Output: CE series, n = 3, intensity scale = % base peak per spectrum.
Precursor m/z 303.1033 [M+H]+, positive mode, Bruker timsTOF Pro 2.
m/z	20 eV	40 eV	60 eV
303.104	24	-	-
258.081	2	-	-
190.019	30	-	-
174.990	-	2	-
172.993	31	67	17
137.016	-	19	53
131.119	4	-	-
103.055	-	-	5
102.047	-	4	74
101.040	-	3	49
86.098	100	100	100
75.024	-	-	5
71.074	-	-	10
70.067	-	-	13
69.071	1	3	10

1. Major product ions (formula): 190.019 C8H10Cl2N+; 172.993 C8H7Cl2+; 137.016 C8H6Cl+; 102.047 C8H6+; 101.040 C8H5+; 86.098 C5H12N+; 70.067 C4H8N+
2. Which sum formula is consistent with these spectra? C14H20Cl2N2O
3. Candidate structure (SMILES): CC(NC(=O)C(N)C(C)(C)C)c1cccc(Cl)c1Cl
4. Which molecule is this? (2S)-2-amino-N-[1-(2,3-dichlorophenyl)ethyl]-3,3-dimethylbutanamide
